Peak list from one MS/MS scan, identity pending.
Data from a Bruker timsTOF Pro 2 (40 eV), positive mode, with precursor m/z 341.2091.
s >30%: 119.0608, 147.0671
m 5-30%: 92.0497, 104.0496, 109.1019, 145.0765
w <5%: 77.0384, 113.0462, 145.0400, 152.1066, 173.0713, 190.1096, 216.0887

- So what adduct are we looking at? [M+H]+
- Mass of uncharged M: 340.2012
- Precursor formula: C18H25N6O+
- Fragment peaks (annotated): 147.0671 C7H7N4+, 119.0608 C7H7N2+, 109.1019 C8H13+, 104.0496 C7H6N+, 92.0497 C6H6N+
- Formula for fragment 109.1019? C8H13+
- Neutral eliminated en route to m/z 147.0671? C11H18N2O
- Peaks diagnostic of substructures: 77.0384 = phenyl
- Deduce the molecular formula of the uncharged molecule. C18H24N6O
- Unsaturation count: 10
- Functional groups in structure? urea, benzene ring
- Elucidated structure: CC(NC(=O)NCCC1=CCCCC1)c1nnnn1-c1ccccc1
